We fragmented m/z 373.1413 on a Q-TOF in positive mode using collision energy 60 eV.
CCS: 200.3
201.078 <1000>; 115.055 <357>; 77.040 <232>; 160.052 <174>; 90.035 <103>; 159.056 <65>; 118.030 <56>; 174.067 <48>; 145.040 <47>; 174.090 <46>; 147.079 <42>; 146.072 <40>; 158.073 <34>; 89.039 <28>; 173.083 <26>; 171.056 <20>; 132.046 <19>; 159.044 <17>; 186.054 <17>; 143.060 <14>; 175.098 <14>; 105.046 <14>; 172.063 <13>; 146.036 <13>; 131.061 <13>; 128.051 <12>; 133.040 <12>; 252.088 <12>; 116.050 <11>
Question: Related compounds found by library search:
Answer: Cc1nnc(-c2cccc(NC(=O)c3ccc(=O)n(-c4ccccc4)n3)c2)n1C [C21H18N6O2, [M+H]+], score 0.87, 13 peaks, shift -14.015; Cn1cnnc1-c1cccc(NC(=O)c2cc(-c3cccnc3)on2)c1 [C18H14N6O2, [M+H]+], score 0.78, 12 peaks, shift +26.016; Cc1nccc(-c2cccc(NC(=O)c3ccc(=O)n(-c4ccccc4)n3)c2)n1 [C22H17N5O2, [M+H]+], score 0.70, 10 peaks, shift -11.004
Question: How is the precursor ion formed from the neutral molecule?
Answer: [M+H]+
Question: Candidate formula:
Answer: C20H16N6O2
Question: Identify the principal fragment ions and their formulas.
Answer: 201.078 C10H9N4O+, 146.072 C8H8N3+, 118.030 C7H4NO+, 90.035 C6H4N+, 77.040 C6H5+
Question: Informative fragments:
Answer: 77.040 = phenyl
Question: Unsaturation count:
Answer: 16
Question: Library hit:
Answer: N-[3-(4-methyl-4H-1,2,4-triazol-3-yl)phenyl]-6-oxo-1-phenyl-1,6-dihydropyridazine-3-carboxamide
Question: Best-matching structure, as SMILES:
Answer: c1cccc(-n2nc(C(=O)Nc3cccc(-c4nncn4C)c3)ccc2=O)c1
